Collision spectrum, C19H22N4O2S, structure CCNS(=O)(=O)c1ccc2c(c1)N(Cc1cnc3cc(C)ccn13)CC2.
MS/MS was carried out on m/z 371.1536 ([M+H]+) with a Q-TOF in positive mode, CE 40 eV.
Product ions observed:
133.0771 , 10 "C8H9N2+"
145.0770 , 75 "C9H9N2+"
146.0846 , 100 "C9H10N2+"
239.0859 , 14
CCS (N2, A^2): 185.4
